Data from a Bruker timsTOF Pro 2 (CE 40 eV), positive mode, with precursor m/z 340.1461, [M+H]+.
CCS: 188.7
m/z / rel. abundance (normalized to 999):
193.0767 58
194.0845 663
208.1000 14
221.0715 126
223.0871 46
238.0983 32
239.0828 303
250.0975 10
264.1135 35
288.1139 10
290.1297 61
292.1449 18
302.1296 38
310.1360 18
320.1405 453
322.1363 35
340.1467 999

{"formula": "C19H18FN3O2", "smiles": "c1(-n2cnc3ccccc32)ccc(C(=O)N2CC(F)CC2CO)cc1"}
